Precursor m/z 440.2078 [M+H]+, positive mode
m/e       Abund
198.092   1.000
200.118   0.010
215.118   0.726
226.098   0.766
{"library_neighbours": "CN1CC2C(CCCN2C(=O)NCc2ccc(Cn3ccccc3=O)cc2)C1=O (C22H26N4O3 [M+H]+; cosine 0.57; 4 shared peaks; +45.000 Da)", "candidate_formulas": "C18H35ClFN5S2 (-0.3 ppm), C26H25N5O2 (-0.7 ppm), C18H27ClFN9O (-1.3 ppm), C13H27ClF5N9 (+1.6 ppm), C21H25F4N5O (+2.3 ppm); 62 CHNOPSFCl formulas within 5 ppm", "formula": "C26H25N5O2", "fragments": "226.098 C13H12N3O+; 215.118 C13H15N2O+; 198.092 C13H12NO+", "groups": "urea; benzene ring; pyridine; pyrazole", "smiles": "O=C(Nc1cc(C2CC2)nn1-c1ccccc1)NC(Cn1ccccc1=O)c1ccccc1", "instrument": "Orbitrap ID-X", "collision_energy": "NCE 20"}
